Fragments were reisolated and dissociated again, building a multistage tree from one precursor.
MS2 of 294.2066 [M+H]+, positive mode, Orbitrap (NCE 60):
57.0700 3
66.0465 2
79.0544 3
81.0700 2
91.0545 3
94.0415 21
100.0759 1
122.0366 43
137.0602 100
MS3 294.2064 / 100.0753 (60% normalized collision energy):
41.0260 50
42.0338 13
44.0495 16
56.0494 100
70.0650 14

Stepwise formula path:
C17H28NO3+, minus C12H18O2 gives C5H10NO+
Q: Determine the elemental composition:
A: C17H27NO3
Q: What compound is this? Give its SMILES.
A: CCCCCCCCC(=O)NCc1ccc(O)c(OC)c1
Q: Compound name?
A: Nonivamide
